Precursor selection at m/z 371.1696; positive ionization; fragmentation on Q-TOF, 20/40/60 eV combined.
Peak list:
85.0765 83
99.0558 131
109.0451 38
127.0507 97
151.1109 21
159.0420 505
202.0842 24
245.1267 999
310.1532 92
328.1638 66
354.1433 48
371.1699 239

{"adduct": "[M+H]+", "formula": "C17H21F3N4O2", "smiles": "NC(=O)NC1(C(=O)N2CCN(Cc3cccc(C(F)(F)F)c3)CC2)CC1"}
